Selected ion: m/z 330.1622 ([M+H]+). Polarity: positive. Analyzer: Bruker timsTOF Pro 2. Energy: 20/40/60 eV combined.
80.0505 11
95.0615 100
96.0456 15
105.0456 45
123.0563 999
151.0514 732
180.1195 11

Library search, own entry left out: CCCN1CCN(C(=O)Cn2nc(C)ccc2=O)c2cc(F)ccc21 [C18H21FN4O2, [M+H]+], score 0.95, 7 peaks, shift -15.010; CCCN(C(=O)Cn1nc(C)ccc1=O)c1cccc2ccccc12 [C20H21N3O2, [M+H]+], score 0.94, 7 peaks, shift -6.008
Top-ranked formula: C18H20FN3O2
Which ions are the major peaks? 151.0514 C7H7N2O2+
SMILES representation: Fc1ccc(N(C(=O)Cn2nc(C)ccc2=O)C2CCCC2)cc1
